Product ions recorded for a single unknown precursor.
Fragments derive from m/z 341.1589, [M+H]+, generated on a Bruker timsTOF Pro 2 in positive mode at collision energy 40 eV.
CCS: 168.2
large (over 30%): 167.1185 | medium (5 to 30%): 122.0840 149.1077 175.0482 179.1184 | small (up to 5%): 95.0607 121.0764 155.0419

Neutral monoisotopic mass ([M+H]+): 341.1589 - 1.0073 = 340.1516 Da
Within 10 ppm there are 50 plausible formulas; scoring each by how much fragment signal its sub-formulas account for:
C16H19F3N4O +1.6 ppm, 100%
C14H16N10O +2.3 ppm, 100%
C14H24N6S2 +3.6 ppm, 100%
On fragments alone C16H19F3N4O and C14H16N10O are a draw. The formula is C16H19F3N4O (+1.6 ppm, RDBE 8).
Peak-by-peak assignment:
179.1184 C10H15N2O+, loss of C6H5F3N2
175.0482 C7H6F3N2+, loss of C9H14N2O
167.1185 C9H15N2O+, loss of C7H5F3N2
155.0419 C7H5F2N2+, loss of C9H15FN2O
149.1077 C9H13N2+, loss of C7H7F3N2O
122.0840 C7H10N2+, loss of C9H10F3N2O
121.0764 C7H9N2+, loss of C9H11F3N2O
Structural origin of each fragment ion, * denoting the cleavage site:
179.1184 *CC1CCCOC1c1nccn1C
175.0482 *CNc1cccc(C(F)(F)F)n1
167.1185 *C1CCCOC1c1nccn1C
Candidate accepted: Cn1ccnc1C1OCCCC1CNc1cccc(C(F)(F)F)n1, C16H19F3N4O.
Why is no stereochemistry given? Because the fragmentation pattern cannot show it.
